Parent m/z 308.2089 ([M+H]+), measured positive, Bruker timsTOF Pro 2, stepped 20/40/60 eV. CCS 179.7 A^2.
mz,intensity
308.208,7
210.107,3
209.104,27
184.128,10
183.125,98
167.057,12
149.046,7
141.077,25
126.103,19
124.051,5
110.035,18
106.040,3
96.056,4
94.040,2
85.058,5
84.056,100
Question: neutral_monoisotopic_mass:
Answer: 307.2008
Question: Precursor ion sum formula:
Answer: C15H26N5O2+
Question: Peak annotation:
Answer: 209.104 C9H13N4O2+, 183.125 C8H15N4O+, 84.056 C3H6N3+
Question: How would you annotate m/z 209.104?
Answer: C9H13N4O2+
Question: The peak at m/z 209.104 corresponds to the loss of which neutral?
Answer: C6H13N
Question: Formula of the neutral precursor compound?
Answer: C15H25N5O2
Question: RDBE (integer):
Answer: 6
Question: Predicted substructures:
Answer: amide, urea, pyrazole
Question: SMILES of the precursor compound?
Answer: CC(C)n1nccc1NC(=O)CNC(=O)NC1CCCCC1
